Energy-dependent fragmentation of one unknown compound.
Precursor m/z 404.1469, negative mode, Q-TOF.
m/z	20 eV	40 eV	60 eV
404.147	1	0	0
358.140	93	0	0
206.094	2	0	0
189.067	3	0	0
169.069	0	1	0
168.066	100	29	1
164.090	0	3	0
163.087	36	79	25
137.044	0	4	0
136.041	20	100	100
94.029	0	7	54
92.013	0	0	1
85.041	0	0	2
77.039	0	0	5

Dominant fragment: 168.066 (C8H10NO3-) at low energy, 136.041 (C7H6NO2-) at high energy.
Question: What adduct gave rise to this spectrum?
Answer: [M+HCOO]-
Question: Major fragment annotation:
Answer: 358.140 C18H20N3O5-; 168.066 C8H10NO3-; 163.087 C9H11N2O-; 136.041 C7H6NO2-
Question: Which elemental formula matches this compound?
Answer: C18H21N3O5
Question: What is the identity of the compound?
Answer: methyl 2-methyl-5-[({[2-(phenylformamido)ethyl]carbamoyl}amino)methyl]furan-3-carboxylate
Question: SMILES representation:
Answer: C(=O)(NCCNC(=O)NCc1cc(C(=O)OC)c(C)o1)c1ccccc1
